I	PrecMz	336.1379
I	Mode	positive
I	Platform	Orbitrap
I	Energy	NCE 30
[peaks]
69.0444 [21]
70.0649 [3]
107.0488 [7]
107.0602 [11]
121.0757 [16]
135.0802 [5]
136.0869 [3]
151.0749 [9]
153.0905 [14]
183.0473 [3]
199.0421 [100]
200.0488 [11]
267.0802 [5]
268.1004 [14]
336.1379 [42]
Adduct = [M+H]+
Formula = C16H21N3O3S
Smiles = CCOc1ccc(S(=O)(=O)N2CCCC2c2ncc[nH]2)c(C)c1
